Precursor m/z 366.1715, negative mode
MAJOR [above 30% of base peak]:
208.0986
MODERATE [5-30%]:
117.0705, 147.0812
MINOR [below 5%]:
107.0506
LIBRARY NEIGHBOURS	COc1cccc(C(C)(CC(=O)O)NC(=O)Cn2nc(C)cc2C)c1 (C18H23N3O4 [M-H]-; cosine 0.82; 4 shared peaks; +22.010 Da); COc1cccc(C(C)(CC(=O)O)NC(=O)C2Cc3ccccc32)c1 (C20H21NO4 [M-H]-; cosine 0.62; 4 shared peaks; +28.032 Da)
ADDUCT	[M-H]-
NEUTRAL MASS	367.1784
CANDIDATE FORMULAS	C15H25N7O2S (-0.7 ppm), C22H25NO4 (+1.1 ppm), C19H26FNO5 (-2.0 ppm), C15H30FN3O2S2 (+6.6 ppm); 52 CHNOPSFCl formulas within 10 ppm
FORMULA	C22H25NO4
FRAGMENTS	208.0986 C11H14NO3-, 147.0812 C10H11O-, 117.0705 C9H9-
SMILES	COc1cccc(C(C)(CC(=O)O)NC(=O)C2CCCc3ccccc32)c1
INSTRUMENT	Bruker timsTOF Pro 2
COLLISION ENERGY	40 eV
CCS	190.9
